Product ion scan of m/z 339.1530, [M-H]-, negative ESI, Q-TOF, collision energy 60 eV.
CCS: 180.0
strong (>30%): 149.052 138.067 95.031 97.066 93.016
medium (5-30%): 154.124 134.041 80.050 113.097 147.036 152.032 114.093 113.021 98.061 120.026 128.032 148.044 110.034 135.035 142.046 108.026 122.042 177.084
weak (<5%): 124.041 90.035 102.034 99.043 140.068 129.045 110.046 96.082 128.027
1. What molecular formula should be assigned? C17H22F2N2O3
2. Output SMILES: CC(C)(CC(=O)O)CC(=O)NC1CCN(c2ccc(F)cc2F)C1
